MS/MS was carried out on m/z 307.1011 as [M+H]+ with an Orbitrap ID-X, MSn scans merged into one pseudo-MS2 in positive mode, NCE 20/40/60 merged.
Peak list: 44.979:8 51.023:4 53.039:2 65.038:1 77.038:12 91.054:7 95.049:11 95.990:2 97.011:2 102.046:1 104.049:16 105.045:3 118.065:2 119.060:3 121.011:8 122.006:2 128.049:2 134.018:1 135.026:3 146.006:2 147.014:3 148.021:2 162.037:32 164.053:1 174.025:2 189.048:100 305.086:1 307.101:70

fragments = 189.048 C10H9N2S+; 77.038 C6H5+
formula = C17H14N4S
rdbe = 13
smiles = Cc1nc(-n2cnc3ccccc32)c2c3c(sc2n1)CCC3
